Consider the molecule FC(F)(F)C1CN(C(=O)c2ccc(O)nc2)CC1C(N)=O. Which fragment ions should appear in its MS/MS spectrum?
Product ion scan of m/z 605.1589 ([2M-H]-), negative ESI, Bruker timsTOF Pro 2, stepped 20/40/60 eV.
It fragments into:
<peaks>
302.0757 100.0 C12H11F3N3O3-
282.0694 66.1 C12H10F2N3O3-
262.0630 6.1 C12H9FN3O3-
259.0699 5.9 C11H10F3N2O2-
239.0638 24.5 C11H9F2N2O2-
219.0579 4.0 C11H8FN2O2-
149.0357 7.0 C7H5N2O2-
140.0152 2.6
137.0358 5.6 C6H5N2O2-
</peaks>
